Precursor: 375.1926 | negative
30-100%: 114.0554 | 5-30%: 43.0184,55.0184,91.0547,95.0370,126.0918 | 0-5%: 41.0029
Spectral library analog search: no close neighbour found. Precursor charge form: [M-H]-. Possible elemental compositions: C20H28N2O5 (+0.1 ppm), C13H28N8O3S (-1.7 ppm), C21H24N6O (-3.4 ppm), C18H33O6P (-4.3 ppm); 34 CHNOPSFCl formulas within 5 ppm. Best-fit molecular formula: C20H28N2O5. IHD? 8. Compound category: Organic acids and derivatives > Carboxylic acids and derivatives > Amino acids, peptides, and analogues. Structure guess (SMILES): CCOC(=O)C(CCc1ccccc1)NC(C)C(=O)N1CCCC1C(=O)O. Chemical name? enalapril. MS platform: Orbitrap ID-X. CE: NCE 60%.
